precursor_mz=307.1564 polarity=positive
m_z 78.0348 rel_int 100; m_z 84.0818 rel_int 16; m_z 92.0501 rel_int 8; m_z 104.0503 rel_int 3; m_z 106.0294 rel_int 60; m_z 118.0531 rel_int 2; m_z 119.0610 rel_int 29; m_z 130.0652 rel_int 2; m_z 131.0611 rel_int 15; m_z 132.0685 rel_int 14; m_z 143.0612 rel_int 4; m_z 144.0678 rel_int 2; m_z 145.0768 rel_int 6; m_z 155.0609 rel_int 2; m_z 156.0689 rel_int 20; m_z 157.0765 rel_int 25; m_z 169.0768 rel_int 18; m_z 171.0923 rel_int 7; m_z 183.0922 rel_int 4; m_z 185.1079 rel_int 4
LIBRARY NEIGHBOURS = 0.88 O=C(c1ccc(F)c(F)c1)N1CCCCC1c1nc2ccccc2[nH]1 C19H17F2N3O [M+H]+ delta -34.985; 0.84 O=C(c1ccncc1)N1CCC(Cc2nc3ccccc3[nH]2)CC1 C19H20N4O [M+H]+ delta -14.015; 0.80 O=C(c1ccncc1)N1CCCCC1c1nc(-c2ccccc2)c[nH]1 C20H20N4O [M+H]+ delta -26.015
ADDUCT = [M+H]+
FORMULA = C18H18N4O
SMILES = O=C(c1ccncc1)N1CCCCC1c1nc2ccccc2[nH]1
INSTRUMENT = Bruker timsTOF Pro 2
COLLISION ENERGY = 60 eV
CCS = 175.2
